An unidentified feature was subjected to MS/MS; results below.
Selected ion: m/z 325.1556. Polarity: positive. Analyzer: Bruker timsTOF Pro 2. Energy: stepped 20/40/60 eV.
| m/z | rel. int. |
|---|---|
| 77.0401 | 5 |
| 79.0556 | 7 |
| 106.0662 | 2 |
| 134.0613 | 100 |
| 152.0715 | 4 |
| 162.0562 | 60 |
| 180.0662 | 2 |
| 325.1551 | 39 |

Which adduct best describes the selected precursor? [M+H]+. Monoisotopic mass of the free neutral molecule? 324.1474. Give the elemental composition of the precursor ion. C19H21N2O3+. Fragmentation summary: 162.0562 C9H8NO2+; 134.0613 C8H8NO+; 79.0556 C6H7+; 77.0401 C6H5+. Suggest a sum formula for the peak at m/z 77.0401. C6H5+. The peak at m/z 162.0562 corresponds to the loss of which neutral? C10H13NO. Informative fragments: 77.0401 = phenyl. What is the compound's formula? C19H20N2O3. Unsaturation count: 11. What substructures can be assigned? amide; benzene ring; pyridine. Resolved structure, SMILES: O=C(c1cc2c(cn1)OCCC2)N(c1ccccc1)C1CCOC1.
